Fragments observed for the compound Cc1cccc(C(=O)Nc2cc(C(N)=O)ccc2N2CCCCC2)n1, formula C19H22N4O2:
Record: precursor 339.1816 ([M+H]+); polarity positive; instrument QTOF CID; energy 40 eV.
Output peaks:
MZ	92.050	106.066	120.045	122.060	175.124	304.145	321.172	322.158
int	100	24	21	41	20	17	22	28
